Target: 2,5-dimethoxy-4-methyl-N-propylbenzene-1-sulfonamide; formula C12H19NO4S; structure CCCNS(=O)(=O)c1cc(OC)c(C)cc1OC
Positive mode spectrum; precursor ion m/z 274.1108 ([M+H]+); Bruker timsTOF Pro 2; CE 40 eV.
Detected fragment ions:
peak 77.0392 23
peak 91.0544 100
peak 106.0417 13
peak 108.0574 14
peak 121.0654 14
peak 123.0812 12
peak 136.0525 9
peak 139.0759 27
